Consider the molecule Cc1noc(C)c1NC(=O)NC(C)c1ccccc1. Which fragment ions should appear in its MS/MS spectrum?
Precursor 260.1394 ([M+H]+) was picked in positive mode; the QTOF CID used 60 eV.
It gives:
# +++ >30%
105.0704, 103.0543, 79.0545, 77.0391
CCS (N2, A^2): 159.2
